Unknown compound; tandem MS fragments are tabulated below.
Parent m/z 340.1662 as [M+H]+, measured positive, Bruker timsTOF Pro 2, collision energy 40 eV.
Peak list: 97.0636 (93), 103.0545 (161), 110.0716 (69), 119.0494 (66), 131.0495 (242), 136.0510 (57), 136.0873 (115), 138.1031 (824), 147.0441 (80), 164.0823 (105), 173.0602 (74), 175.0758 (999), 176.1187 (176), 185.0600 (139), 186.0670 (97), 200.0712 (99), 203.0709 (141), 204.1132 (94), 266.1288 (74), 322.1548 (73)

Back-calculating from [M+H]+, 340.1662 - 1.0073 yields a neutral mass of 339.1589 Da.
Only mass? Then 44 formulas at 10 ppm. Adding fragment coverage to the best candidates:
C16H22FN3O4 -1.5 ppm, 87%
C19H21N3O3 +1.9 ppm, 98%
C13H22N7O2P +4.9 ppm, 96%
C12H18FN9O2 +6.4 ppm, 96%
Consensus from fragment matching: C19H21N3O3 (+1.9 ppm error, RDBE 11).
Main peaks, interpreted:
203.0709 C12H11O3+, loss of C7H11N3
185.0600 C12H9O2+, loss of C7H13N3O
176.1187 C10H14N3+, loss of C9H8O3
175.0758 C11H11O2+, loss of C8H11N3O
164.0823 C8H10N3O+, loss of C11H12O2
138.1031 C7H12N3+, loss of C12H10O3
136.0873 C7H10N3+, loss of C12H12O3
131.0495 C9H7O+, loss of C10H15N3O2
103.0545 C8H7+, loss of C11H15N3O3
Assign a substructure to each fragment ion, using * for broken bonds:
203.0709 *C(=O)C1CC1c1ccc2c(c1)OCCO2
175.0758 *C1CC1c1ccc2c(c1)OCCO2
164.0823 *C(=O)Nc1[nH]nc(C2CC2)c1C
138.1031 *Nc1[nH]nc(C2CC2)c1C
This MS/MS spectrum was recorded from Cc1c(C2CC2)n[nH]c1NC(=O)C1CC1c1ccc2c(c1)OCCO2, which has the formula C19H21N3O3.
